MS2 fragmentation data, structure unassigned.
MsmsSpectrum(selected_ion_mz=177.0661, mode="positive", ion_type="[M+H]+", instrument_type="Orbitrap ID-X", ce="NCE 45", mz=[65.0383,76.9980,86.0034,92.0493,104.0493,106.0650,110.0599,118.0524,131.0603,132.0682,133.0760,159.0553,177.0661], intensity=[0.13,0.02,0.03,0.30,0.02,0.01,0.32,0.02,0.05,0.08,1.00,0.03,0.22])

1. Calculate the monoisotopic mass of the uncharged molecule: 176.0586
2. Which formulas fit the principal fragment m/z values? 159.0553 C9H7N2O+, 133.0760 C8H9N2+, 132.0682 C8H8N2+, 131.0603 C8H7N2+
3. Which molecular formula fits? C9H8N2O2
4. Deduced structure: Cc1cccc2ncc(C(=O)O)n12
